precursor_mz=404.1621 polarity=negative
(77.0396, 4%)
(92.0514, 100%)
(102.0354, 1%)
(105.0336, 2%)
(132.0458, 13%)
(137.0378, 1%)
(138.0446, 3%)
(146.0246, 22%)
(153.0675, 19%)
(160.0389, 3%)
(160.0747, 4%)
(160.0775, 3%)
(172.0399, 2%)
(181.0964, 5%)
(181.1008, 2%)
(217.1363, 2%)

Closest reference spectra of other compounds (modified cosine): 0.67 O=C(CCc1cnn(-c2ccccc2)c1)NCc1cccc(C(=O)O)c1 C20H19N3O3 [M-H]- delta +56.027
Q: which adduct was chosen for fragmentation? [M-H]-
Neutral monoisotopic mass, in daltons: 405.1689
Provide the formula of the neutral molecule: C23H23N3O4
Elemental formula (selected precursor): C23H22N3O4-
Interpreted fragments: 146.0246 C8H4NO2-; 132.0458 C8H6NO-; 92.0514 C6H6N-
What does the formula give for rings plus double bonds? 14
Give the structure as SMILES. CC(C)(C(=O)Nc1ccccc1)N(C(=O)CN1C(=O)c2ccccc2C1=O)C1CC1
Instrument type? Bruker timsTOF Pro 2
CE: 60 eV
CCS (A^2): 203.0
